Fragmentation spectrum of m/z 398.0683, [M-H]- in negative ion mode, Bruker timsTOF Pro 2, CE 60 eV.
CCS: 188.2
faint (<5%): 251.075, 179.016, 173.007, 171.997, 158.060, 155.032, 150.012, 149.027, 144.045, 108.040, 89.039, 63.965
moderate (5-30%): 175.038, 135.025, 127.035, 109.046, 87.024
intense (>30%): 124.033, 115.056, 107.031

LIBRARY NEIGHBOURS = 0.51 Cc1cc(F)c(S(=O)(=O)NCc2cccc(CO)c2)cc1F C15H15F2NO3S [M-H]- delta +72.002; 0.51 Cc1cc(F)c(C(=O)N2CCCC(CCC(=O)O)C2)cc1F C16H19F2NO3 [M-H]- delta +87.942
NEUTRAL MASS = 399.0752
FORMULA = C18H16F3NO4S
SMILES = O=C(Cc1ccc(OC(F)F)c(F)c1)NC1CS(=O)(=O)Cc2ccccc21
